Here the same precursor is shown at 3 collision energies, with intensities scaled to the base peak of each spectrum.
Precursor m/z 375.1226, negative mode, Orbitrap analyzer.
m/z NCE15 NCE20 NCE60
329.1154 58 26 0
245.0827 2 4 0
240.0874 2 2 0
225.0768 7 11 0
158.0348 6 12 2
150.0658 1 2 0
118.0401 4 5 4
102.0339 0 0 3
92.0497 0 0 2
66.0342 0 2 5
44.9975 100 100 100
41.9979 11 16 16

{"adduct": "[M+HCOO]-", "fragments": "329.1154 C15H14FN6O2-, 41.9979 CNO-", "formula": "C15H15FN6O2", "smiles": "Cc1noc(C2CC(F)CN2C(=O)Cn2nnc3ccccc32)n1"}
